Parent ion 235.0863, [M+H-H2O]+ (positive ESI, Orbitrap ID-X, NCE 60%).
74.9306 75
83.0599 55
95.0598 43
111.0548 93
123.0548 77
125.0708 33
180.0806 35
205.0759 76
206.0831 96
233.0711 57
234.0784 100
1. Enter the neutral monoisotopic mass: 252.0899
2. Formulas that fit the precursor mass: C15H12N2O2 (-1.1 ppm), C7H16N4O4S (+1.4 ppm), C6H14FN6O2P (-1.6 ppm), C8H9FN8O (+5.0 ppm); 11 CHNOPSFCl formulas within 5 ppm
3. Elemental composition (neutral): C15H12N2O2
4. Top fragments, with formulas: 234.0784 C15H10N2O+, 206.0831 C14H10N2+, 205.0759 C14H9N2+
5. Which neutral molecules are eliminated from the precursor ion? CH2O (formaldehyde) to 205.0759
6. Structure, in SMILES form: O=C(O)c1cc2ccccc2n1Cc1ccncc1
7. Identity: 1-[(pyridin-4-yl)methyl]-1H-indole-2-carboxylic acid
